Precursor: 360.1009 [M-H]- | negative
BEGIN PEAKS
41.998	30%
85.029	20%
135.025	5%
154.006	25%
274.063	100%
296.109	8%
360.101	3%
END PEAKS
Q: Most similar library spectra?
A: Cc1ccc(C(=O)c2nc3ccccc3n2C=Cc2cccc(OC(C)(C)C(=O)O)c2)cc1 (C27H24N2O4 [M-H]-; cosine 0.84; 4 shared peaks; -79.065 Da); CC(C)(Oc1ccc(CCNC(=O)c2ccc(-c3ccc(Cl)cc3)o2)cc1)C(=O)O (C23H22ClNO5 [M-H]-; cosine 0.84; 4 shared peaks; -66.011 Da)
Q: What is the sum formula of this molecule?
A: C19H20ClNO4
Q: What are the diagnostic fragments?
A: 41.998 = cyanate
Q: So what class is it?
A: Benzenoids > Benzene and substituted derivatives > Phenoxyacetic acid derivatives
Q: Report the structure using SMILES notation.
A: CC(C)(Oc1ccc(CCNC(=O)c2ccc(Cl)cc2)cc1)C(=O)O
Q: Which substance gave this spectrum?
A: bezafibrate
Q: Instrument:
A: Orbitrap ID-X
Q: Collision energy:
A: stepped or merged NCE 20/30/60
